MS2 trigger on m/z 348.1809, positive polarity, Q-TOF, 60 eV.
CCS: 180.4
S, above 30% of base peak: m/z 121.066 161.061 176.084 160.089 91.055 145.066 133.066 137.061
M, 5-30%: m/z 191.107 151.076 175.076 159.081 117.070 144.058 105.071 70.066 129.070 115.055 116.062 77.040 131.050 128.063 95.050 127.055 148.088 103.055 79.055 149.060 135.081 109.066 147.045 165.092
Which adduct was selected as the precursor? [M+H]+
Which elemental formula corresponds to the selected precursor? C19H26NO5+
Which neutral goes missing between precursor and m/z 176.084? C8H14NO3
Assigned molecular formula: C19H25NO5
How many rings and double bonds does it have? 8
Can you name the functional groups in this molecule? carboxylic acid, amide, methoxy, benzene ring, pyrrolidine
Tentative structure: COc1ccc(C2CCCN2C(=O)C2CCC(C(=O)O)C2)c(OC)c1
